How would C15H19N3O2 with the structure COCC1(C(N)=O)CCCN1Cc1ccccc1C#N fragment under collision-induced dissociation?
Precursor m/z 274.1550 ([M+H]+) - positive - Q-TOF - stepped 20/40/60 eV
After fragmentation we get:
229.1345=1.000
116.0500=0.635
89.0391=0.149
197.1082=0.093
274.1559=0.056
242.1298=0.053
225.1030=0.044
